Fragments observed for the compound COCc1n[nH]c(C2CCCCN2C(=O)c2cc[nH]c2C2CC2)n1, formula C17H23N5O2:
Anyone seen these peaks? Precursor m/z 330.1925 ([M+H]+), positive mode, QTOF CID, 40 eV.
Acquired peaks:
BIG PEAKS (above 30% of base peak): 84.0814 106.0657 114.0667 134.0608
MID-SIZE PEAKS (5-30%): 77.0393 79.0550 82.0407 197.1403
SMALL PEAKS (below 5%): 148.0874 165.1143
CCS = 178.3
